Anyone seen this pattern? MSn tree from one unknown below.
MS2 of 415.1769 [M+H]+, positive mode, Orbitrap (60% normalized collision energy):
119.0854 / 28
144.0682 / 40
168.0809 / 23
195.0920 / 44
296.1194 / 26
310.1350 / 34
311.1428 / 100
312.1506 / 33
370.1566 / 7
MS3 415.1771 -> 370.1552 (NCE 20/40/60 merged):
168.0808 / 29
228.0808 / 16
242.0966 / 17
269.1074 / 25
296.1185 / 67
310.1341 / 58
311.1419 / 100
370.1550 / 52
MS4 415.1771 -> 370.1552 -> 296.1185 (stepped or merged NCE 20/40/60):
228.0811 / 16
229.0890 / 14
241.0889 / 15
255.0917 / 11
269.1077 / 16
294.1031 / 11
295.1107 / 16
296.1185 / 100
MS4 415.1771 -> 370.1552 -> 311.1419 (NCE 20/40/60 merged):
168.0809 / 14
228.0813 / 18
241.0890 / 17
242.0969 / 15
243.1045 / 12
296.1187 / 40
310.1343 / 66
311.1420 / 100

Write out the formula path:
C24H23N4O3+ -(CH3NO)-> C23H20N3O2+ -(C3H6O2)-> C20H14N3+
- Deduce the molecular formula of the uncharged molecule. C24H22N4O3
- Structure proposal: c1c(C(N)=O)ccc(-n2c(CCC(=O)O)ccc2-c2ccc(-n3ccnc3)cc2)c1C
